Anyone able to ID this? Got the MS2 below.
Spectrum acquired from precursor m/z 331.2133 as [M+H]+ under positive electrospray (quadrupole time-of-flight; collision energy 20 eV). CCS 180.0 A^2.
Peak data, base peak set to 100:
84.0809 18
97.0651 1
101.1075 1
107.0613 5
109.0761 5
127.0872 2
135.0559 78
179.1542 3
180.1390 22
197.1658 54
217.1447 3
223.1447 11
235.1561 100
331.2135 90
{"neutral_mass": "330.2056", "fragments": "235.1561 C12H19N4O+; 197.1658 C11H21N2O+; 135.0559 C7H7N2O+", "formula": "C18H26N4O2", "groups": "amide; piperidine; pyrazole", "smiles": "O=C(NC1CCCN(C(=O)C2CCCC2)C1)c1c[nH]nc1C1CC1"}
